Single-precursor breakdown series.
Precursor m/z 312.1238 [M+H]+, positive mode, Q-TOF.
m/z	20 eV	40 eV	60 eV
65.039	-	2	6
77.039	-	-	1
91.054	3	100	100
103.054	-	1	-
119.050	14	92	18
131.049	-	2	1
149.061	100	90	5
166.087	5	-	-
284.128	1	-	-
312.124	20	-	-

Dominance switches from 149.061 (C9H9O2+) to 91.054 (C7H7+) across the collision energy range.
FRAGMENTS: 149.061 C9H9O2+, 119.050 C8H7O+, 91.054 C7H7+
FORMULA: C18H17NO4
SMILES: c12ccccc1OC(C(=O)NCCc1ccc3c(c1)OCO3)C2
NAME: N-[2-(1,3-dioxaindan-5-yl)ethyl]-2,3-dihydro-1-benzofuran-2-carboxamide
